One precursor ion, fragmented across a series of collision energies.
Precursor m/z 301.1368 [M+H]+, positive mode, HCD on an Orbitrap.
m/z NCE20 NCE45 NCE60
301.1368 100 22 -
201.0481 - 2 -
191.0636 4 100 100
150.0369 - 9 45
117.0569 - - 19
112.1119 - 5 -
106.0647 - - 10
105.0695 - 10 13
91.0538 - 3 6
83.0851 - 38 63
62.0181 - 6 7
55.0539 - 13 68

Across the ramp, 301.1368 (C17H21N2OS+) is the base peak at the low end and 191.0636 (C10H11N2S+) at the high end.
Label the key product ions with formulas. 191.0636 C10H11N2S+, 117.0569 C8H7N+, 106.0647 C7H8N+, 83.0851 C6H11+, 55.0539 C4H7+. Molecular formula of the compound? C17H20N2OS. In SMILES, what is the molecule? Cc1nc(-c2cccc(NC(=O)C3CCCCC3)c2)cs1. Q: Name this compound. N-[3-(2-methyl-1,3-thiazol-4-yl)phenyl]cyclohexanecarboxamide.
